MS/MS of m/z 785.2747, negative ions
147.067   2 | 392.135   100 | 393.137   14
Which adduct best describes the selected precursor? [2M-H]-. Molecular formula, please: C18H18F3N5O2. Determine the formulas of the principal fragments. 392.135 C18H17F3N5O2-. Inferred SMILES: Cc1cc2nccc(NC(=O)NCc3ccc(COCC(F)(F)F)cc3)n2n1. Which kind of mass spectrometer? Bruker timsTOF Pro 2. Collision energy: 20 eV. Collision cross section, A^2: 263.4.
